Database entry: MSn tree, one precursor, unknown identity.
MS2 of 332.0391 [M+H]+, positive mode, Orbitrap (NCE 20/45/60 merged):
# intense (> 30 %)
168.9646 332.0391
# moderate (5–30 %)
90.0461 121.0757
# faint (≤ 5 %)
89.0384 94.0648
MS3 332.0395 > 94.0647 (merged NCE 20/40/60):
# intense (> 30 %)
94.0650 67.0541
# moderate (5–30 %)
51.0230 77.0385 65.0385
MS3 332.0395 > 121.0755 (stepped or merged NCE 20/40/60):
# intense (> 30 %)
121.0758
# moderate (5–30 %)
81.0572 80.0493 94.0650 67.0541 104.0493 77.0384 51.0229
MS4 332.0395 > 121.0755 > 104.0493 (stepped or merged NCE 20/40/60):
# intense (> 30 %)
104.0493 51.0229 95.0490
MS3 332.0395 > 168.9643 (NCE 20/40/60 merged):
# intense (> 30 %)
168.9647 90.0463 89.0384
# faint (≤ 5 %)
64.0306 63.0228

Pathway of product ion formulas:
C15H15BrN3O+ -(C8H6BrNO)-> C7H9N2+ -(H3N)-> C7H6N+
C15H15BrN3O+ -(C8H9N3O)-> C7H6Br+
1. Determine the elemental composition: C15H14BrN3O
2. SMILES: C(=O)(NCc1ccc(Br)cc1)c1cc2c(nn1)CCC2
